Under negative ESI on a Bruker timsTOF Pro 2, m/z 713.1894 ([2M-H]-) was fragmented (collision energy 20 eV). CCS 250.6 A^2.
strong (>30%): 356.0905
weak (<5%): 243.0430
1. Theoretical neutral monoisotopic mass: 357.0979
2. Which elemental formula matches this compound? C16H20ClNO6
3. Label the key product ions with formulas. 356.0905 C16H19ClNO6-
4. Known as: 4-(3-chloro-5-methoxy-4-propoxybenzoyl)morpholine-3-carboxylic acid
5. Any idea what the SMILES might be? CCCOc1c(Cl)cc(C(=O)N2CCOCC2C(=O)O)cc1OC
